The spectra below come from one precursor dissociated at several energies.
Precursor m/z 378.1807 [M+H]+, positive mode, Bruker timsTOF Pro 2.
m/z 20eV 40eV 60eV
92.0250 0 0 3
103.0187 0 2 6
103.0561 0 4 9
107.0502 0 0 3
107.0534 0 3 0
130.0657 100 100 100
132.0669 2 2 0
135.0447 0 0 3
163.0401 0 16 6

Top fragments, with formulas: 163.0401 C9H7O3+; 130.0657 C9H8N+. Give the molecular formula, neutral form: C22H23N3O3. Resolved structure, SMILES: COC(=O)c1ccc(C(=O)N2CCN(Cc3cc4ccccc4[nH]3)CC2)cc1.
